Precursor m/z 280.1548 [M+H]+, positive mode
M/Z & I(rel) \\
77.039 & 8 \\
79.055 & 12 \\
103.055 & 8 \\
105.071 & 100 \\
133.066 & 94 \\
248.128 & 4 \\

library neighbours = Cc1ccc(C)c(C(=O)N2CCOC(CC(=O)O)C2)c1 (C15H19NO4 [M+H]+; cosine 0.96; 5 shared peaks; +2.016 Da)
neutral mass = 279.1471
formula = C15H21NO4
diagnostic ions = 77.039 = phenyl
rdbe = 6
smiles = C(CN(CCOC)C(=O)c1cc(C)cc(C)c1)C(=O)O
name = 3-[1-(3,5-dimethylphenyl)-N-(2-methoxyethyl)formamido]propanoic acid
instrument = Bruker timsTOF Pro 2
collision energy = 40 eV
ccs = 164.6
